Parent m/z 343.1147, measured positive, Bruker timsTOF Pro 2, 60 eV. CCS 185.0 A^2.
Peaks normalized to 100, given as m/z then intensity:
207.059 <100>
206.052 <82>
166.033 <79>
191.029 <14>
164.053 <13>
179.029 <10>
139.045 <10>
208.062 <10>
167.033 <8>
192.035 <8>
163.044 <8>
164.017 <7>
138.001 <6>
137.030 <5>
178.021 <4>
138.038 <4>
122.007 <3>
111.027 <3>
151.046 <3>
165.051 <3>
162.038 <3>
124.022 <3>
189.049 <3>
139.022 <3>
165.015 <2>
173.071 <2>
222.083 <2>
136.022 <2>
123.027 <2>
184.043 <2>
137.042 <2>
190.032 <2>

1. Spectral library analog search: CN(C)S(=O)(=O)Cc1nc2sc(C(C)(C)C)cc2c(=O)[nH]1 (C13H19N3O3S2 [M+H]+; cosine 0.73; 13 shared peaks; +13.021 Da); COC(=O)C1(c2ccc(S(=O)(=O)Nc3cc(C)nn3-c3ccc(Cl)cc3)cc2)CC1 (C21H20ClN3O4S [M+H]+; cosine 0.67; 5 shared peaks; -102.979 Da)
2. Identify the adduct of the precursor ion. [M+H]+
3. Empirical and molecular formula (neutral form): C15H22N2O3S2
4. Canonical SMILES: CCCCS(=O)(=O)Cc1nc2sc(C(C)(C)C)cc2c(=O)[nH]1
